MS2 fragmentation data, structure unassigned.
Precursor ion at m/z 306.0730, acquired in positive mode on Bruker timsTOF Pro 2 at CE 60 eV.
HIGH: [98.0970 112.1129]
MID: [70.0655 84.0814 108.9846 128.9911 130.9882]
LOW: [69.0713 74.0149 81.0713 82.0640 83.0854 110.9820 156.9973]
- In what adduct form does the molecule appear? [M+H]+
- Precursor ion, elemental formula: C13H18ClFNO2S+
- Suggest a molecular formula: C13H17ClFNO2S
- Hydrogen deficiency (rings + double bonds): 5
- Functional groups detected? sulfonamide; benzene ring; piperidine; aryl fluoride; aryl chloride
- Give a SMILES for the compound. CC1CC(C)CN(S(=O)(=O)c2ccc(F)c(Cl)c2)C1
